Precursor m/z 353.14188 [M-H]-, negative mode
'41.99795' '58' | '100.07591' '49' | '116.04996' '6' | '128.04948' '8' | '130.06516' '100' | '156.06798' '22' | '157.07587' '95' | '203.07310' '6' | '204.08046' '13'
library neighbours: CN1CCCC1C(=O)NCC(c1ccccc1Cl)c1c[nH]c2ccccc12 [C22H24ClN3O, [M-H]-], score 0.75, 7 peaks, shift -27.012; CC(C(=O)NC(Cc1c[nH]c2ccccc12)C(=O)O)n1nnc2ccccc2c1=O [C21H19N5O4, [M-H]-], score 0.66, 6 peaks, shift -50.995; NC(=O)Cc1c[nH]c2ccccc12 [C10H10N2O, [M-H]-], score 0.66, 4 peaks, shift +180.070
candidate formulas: C9H17F3N10O2 (+1.0 ppm), C21H23ClN2O (-2.1 ppm), C14H20ClFN8 (+2.3 ppm); 35 CHNOPSFCl formulas within 5 ppm
formula: C21H23ClN2O
fragments: 157.07587 C10H9N2-, 130.06516 C9H8N-, 41.99795 CNO-
smiles: CC(C)CC(=O)NCC(c1ccccc1Cl)c1c[nH]c2ccccc12
name: N-[2-(2-chlorophenyl)-2-(1H-indol-3-yl)ethyl]-3-methylbutanamide
instrument: Orbitrap ID-X
collision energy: NCE 60
